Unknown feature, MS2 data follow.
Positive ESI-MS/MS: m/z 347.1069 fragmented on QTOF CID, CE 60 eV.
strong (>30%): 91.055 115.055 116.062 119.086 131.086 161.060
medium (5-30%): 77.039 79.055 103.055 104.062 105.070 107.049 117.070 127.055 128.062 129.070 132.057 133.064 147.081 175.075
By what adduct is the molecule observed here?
[M+H]+
What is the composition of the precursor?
C17H19N2O4S+
Candidate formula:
C17H18N2O4S
Hydrogen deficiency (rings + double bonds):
10
Give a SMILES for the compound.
COC(C)c1nsc(Oc2ccc3c(C(C)C)cc(=O)oc3c2)n1
